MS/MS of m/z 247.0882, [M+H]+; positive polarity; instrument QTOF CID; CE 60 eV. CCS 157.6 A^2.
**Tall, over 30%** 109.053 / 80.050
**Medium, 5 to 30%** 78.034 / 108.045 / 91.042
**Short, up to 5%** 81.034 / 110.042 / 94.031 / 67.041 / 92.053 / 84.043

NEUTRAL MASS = 246.0805
PRECURSOR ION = C13H12FN2O2+
FRAGMENTS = 108.045 C6H6NO+; 91.042 C6H5N+; 80.050 C5H6N+; 78.034 C5H4N+
FORMULA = C13H11FN2O2
RDBE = 9
GROUPS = amide, benzene ring, pyridine, aryl fluoride
SMILES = Cn1ccc(C(=O)Nc2ccc(F)cc2)cc1=O
